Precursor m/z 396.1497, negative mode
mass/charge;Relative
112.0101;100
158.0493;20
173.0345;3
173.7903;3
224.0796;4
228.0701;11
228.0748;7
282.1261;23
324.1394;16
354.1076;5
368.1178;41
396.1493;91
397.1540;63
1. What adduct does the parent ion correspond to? [M-H]-
2. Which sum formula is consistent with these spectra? C20H23N5O2S
3. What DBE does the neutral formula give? 12
4. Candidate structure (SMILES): C1CC(Nc2nc(C)cs2)CCN1C(=O)c1ccc2c(c1)[nH]c(=O)n2C1CC1
5. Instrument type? Bruker timsTOF Pro 2
6. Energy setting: 40 eV
7. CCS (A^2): 212.8
